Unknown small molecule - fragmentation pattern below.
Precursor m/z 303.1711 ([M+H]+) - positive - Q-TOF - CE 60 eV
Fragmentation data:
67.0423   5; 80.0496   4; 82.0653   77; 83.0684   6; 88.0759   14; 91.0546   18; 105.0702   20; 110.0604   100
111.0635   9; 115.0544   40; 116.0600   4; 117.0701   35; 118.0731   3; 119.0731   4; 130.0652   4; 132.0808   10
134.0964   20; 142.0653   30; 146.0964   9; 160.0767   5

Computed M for [M+H]+: 303.1711 - 1.0073 = 302.1638
Tolerance 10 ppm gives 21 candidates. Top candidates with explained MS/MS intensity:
C10H22N8OS +0.3 ppm, 77%
C17H22N2O3 +2.6 ppm, 95%
C11H23N6O2P +6.0 ppm, 77%
C10H19FN8O2 +7.7 ppm, 78%
C12H20F2N6O -9.4 ppm, 77%
Looks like C17H22N2O3 is the answer: fragments fit, +2.6 ppm, RDBE 8.
Assign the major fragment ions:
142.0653 C10H8N+, loss of C7H15NO3
117.0701 C9H9+, loss of C8H14N2O3
115.0544 C9H7+, loss of C8H16N2O3
110.0604 C6H8NO+, loss of C11H15NO2
82.0653 C5H8N+, loss of C12H15NO3
Possible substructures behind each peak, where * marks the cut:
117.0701 *CCc1ccccc1C*
115.0544 *CCc1ccccc1C*
110.0604 *CCN1CC(*)CC1=O
Solution: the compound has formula C17H22N2O3 and SMILES COCCN1CC(C(=O)N2CCc3ccccc3C2)CC1=O.
